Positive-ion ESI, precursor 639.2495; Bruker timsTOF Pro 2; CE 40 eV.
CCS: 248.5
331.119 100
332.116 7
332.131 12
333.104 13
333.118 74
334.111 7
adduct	[2M+Na]+
formula	C16H21ClN2O2
